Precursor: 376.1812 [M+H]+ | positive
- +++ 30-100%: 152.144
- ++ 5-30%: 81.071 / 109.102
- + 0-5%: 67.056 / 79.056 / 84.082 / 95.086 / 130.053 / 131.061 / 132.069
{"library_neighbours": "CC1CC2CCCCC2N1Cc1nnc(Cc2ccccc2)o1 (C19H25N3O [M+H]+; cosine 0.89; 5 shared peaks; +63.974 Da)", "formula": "C18H25N5O2S", "smiles": "CS(=O)(=O)c1ccc(-n2nnnc2CN2CCC3(CCCCC3)C2)cc1", "instrument": "Bruker timsTOF Pro 2", "collision_energy": "60 eV", "ccs": "202.4"}
